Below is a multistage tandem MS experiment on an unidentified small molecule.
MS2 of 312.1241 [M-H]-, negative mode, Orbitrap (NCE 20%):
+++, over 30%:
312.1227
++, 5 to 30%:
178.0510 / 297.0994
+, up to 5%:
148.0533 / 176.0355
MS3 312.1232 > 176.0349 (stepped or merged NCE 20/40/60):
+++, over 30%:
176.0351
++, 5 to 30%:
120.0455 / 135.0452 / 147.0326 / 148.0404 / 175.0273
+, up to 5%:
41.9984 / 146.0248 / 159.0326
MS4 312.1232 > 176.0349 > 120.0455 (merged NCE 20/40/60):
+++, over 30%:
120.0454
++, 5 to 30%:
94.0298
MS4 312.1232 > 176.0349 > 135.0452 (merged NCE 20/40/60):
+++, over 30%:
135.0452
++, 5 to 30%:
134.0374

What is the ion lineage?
C18H18NO4- -(C9H12O)-> C9H6NO3- -(C2O2)-> C7H6NO-
formula: C18H19NO4
class: Phenols / Methoxyphenols
smiles: COc1cc(C=CC(=O)NCCc2ccc(O)cc2)ccc1O
name: N-trans-Feruloyltyramine
reported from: Piper nigrum, Tinospora crispa, Capsicum annuum, among others
